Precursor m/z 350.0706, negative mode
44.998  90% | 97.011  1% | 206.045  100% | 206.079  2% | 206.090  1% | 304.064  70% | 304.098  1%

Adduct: [M+HCOO]-
Formula: C15H15NO4S
Neutral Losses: CH2O2 (formic acid from the adduct) to 304.064
Smiles: Cc1ccsc1C(O)CNC(=O)c1ccc2c(c1)OCO2
Instrument: Orbitrap ID-X
Collision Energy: NCE 20%
